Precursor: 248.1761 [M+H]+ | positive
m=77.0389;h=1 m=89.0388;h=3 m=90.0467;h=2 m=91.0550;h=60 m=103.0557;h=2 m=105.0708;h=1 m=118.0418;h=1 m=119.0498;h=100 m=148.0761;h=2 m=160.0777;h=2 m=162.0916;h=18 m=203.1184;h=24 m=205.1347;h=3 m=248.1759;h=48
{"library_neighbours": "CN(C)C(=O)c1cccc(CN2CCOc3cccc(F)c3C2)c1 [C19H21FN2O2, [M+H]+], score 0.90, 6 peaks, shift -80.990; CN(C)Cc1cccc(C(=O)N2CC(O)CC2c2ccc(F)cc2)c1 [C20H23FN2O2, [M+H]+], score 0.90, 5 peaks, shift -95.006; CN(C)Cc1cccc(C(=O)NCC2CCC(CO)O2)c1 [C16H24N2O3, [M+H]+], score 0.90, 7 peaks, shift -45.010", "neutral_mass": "247.1685", "formula": "C14H21N3O", "precursor_ion": "C14H22N3O+", "neutral_losses": "C2H7N (dimethylamine or ethylamine) to 203.1184", "groups": "amide; primary amine; tertiary amine; benzene ring; pyrrolidine", "smiles": "CN(C)Cc1cccc(C(=O)N2CCC(N)C2)c1", "instrument": "Bruker timsTOF Pro 2", "collision_energy": "20/40/60 eV combined", "ccs": "167.4"}
